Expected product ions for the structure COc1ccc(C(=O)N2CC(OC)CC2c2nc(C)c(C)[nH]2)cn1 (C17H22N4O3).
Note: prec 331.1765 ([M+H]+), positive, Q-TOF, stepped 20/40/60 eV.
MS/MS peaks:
mass/charge	int
95.0128	52
108.0445	51
123.0919	37
132.0686	41
136.0396	287
147.0920	999
299.1507	38
331.1772	182
